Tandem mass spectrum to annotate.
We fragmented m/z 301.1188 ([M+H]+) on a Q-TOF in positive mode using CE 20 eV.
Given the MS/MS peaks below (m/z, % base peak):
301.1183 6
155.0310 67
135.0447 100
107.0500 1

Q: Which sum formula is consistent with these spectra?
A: C16H16N2O4
Q: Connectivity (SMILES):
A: O=C(NCc1cccc(O)c1)NCc1ccc2c(c1)OCO2
